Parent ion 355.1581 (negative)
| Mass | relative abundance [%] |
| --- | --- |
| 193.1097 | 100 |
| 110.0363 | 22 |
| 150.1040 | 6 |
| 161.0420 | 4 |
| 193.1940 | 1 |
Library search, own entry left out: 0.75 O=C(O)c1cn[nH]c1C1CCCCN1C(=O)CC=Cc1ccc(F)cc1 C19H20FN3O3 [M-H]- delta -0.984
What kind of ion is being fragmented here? [M-H]-
Candidate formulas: C19H21FN4O2 (+1.5 ppm), C19H24N4OS (-4.8 ppm), C10H25ClN8O4 (-9.4 ppm); 63 CHNOPSFCl formulas within 10 ppm
Composition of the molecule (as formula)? C19H21FN4O2
Fragment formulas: 193.1097 C9H13N4O-; 161.0420 C10H6FO-; 150.1040 C8H12N3-; 110.0363 C4H4N3O-
Inferred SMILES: NC(=O)c1cn[nH]c1C1CCCCN1C(=O)CC=Cc1cccc(F)c1
Known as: 5-{1-[4-(3-fluorophenyl)but-3-enoyl]piperidin-2-yl}-1H-pyrazole-4-carboxamide
MS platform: Bruker timsTOF Pro 2
CE: 40 eV
Collision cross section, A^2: 186.8
